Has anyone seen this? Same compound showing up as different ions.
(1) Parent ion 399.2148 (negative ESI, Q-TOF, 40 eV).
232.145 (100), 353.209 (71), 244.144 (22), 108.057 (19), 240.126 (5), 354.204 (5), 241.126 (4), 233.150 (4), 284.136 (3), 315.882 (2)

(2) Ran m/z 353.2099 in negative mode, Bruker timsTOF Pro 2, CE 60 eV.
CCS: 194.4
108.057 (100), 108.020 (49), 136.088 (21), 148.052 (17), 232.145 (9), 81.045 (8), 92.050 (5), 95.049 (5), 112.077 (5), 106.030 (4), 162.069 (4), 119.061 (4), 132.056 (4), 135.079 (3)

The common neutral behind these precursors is 354.2166 from 399.2148 as [M+HCOO]-; 354.2172 from 353.2099 as [M-H]-.
1. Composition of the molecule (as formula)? C19H26N6O
2. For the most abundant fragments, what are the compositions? from the [M-H]- precursor, 232.145 C13H18N3O-, 148.052 C7H6N3O-, 136.088 C7H10N3-, 108.057 C5H6N3-, 108.020 C4H2N3O-
3. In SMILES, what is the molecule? Cc1cncc(N2CCCC(c3n[nH]cc3NC(=O)C3CCCC3)C2)n1
